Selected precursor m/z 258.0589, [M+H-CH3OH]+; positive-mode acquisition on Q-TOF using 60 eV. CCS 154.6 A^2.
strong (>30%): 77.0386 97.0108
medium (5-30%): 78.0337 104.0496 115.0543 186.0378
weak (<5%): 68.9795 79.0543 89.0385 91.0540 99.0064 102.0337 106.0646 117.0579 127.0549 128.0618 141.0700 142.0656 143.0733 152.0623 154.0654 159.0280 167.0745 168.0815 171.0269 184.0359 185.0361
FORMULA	C15H15NO3S
SMILES	COC(=O)c1ccc(C)c(NC(=O)Cc2ccsc2)c1
NAME	methyl 4-methyl-3-[2-(thiophen-3-yl)acetamido]benzoate
